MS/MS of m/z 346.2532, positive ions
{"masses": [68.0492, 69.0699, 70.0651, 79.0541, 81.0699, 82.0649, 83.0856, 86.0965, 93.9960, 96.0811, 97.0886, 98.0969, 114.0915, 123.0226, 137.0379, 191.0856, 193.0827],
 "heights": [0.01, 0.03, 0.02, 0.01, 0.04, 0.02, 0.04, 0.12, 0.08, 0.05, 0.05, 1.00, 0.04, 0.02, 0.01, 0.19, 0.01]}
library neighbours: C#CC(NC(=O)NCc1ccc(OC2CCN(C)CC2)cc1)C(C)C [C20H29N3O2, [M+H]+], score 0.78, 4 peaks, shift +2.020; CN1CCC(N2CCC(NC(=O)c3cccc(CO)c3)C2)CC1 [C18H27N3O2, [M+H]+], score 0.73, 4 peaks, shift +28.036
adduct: [M+H]+
candidate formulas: C15H29F2N7 (+1.9 ppm), C17H35N3O2S (+2.7 ppm), C22H35NS (-9.0 ppm), C17H32FN3O3 (+9.1 ppm); 12 CHNOPSFCl formulas within 10 ppm
formula: C17H35N3O2S
smiles: CCN(CC)CC1CCN(S(=O)(=O)N(C)C2CCCCC2)CC1
instrument: Bruker timsTOF Pro 2
collision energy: 60 eV
ccs: 182.6
